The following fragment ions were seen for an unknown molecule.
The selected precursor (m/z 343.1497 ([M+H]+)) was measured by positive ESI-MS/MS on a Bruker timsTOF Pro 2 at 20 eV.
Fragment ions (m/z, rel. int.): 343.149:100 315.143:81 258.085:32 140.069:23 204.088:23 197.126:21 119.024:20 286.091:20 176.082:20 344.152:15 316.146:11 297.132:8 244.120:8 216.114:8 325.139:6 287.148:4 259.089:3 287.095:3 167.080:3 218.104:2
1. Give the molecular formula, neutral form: C14H17F3N6O
2. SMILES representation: CC1CN(C(=O)c2ccc3[nH]nnc3n2)CC(C)N1CC(F)(F)F
